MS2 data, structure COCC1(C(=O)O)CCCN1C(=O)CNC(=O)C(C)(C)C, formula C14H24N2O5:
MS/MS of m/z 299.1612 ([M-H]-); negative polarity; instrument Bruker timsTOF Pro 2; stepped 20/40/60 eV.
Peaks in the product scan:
| m/z | rel. int. | ion |
|---|---|---|
| 299.162 | 32 | C14H23N2O5- |
| 255.170 | 4 | C13H23N2O3- |
| 223.146 | 39 | C12H19N2O2- |
| 158.083 | 5 | C7H12NO3- |
| 140.072 | 100 | C7H10NO2- |
| 96.082 | 3 | C6H10N- |
| 82.067 | 6 | C5H8N- |
CCS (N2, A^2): 171.4
